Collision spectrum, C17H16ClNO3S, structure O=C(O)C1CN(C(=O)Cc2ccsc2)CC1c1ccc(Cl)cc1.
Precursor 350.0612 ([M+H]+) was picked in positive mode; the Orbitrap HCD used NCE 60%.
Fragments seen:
ProductMz & INTENSITY & Ion \\
97.0102 & 100 & C5H5S+ \\
179.0256 & 11 & C10H8ClO+ \\
144.0566 & 10 &  \\
163.0306 & 8 & C10H8Cl+ \\
128.0617 & 7 & C10H8+ \\
151.0305 & 6 & C9H8Cl+ \\
154.0414 & 5 & C8H9ClN+ \\
145.0644 & 4 & C10H9O+ \\
180.0572 & 4 & C10H11ClN+ \\
55.0176 & 3 & C3H3O+ \\
208.0521 & 3 & C11H11ClNO+ \\
166.0416 & 2 & C9H9ClN+ \\
